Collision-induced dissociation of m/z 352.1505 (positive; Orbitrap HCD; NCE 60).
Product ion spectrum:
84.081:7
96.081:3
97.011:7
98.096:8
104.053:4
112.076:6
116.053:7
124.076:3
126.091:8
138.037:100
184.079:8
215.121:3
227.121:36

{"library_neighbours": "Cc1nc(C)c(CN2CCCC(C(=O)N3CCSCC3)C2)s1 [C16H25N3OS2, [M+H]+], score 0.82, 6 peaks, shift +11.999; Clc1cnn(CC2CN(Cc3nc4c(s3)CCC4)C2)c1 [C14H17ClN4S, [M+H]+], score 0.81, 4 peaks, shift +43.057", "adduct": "[M+H]+", "neutral_mass": "351.1439", "formula": "C17H25N3OS2", "fragments": "227.121 C11H19N2OS+, 184.079 C9H14NOS+, 138.037 C7H8NS+, 126.091 C7H12NO+, 98.096 C6H12N+", "smiles": "O=C(C1CCCN(Cc2nc3c(s2)CCC3)C1)N1CCSCC1"}
